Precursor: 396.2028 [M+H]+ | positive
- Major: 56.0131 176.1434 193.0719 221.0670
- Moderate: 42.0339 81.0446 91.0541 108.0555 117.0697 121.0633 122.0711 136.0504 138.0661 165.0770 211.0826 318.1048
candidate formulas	C13H26F5N5O3 (-0.1 ppm), C21H25N5O3 (-0.5 ppm), C17H29F3N3O2P (+1.5 ppm), C14H30FN7OS2 (+4.5 ppm); 31 CHNOPSFCl formulas within 5 ppm
formula	C21H25N5O3
fragments	221.0670 C9H9N4O3+, 193.0719 C8H9N4O2+, 176.1434 C12H18N+, 91.0541 C7H7+, 56.0131 C2H2NO+
diagnostic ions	91.0541 = benzyl/tropylium
groups	amide, benzene ring, piperidine, imidazole, pyrimidine
smiles	Cn1cnc2c1c(=O)n(CC(=O)N1CCCCC1Cc1ccccc1)c(=O)n2C
name	1-[2-(2-benzylpiperidin-1-yl)-2-oxoethyl]-3,7-dimethyl-2,3,6,7-tetrahydro-1H-purine-2,6-dione
instrument	Orbitrap ID-X, MSn scans merged into one pseudo-MS2
collision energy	merged NCE 20/30/40/60
